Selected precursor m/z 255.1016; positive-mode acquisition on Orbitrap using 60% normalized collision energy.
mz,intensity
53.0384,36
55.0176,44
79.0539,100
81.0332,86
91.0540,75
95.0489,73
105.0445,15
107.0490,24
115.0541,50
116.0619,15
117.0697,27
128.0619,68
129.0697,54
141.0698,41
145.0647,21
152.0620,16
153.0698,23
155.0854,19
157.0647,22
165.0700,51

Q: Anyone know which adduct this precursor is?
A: [M+H]+
Q: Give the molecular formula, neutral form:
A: C16H14O3
Q: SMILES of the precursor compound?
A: O=C1C(=Cc2ccco2)CCCC1=Cc1ccco1
